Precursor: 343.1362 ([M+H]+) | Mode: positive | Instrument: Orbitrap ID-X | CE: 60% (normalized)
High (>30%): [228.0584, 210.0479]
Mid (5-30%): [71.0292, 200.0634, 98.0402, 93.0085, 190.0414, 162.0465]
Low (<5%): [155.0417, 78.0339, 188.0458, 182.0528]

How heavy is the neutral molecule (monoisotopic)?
342.1292
Which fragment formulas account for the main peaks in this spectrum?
210.0479 C9H6F2N3O+, 190.0414 C9H5FN3O+, 162.0465 C8H5FN3+
Precursor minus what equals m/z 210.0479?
C9H11N
So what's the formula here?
C18H16F2N4O
Substructure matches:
amide; benzene ring; pyrazole; pyrimidine
Structure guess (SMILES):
Cc1cc(C(F)F)n2ncc(C(=O)N3CCc4ccccc4C3)c2n1
